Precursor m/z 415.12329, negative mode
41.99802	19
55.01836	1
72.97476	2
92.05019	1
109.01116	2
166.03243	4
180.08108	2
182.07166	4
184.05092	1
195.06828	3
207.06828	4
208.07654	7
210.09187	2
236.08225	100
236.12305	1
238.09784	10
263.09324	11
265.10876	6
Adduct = [M-H]-
Neutral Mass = 416.1307
Candidate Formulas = C19H25FO7S (+0.2 ppm), C23H20N4O2S (-0.3 ppm), C9H21ClF4N8O4 (-1.1 ppm), C17H25ClF4N2OS (-1.6 ppm), C18H15F3N8O (-3.7 ppm); 102 CHNOPSFCl formulas within 5 ppm
Formula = C23H20N4O2S
Smiles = O=C(CSc1ccccc1)N1CCc2nc3cc(-c4ccccc4)[nH]n3c(=O)c2C1
Instrument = Orbitrap ID-X
Collision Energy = NCE 60
